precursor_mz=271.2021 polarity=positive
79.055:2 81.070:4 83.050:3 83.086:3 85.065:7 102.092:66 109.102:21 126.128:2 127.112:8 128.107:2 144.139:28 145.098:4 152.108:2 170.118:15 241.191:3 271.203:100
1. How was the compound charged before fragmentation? [M+H]+
2. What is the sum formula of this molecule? C14H26N2O3
3. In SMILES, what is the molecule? CC(C)C1OCCC1CNC(=O)NCC1CCOC1
4. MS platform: Bruker timsTOF Pro 2
5. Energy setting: 20/40/60 eV combined
6. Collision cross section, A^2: 164.5
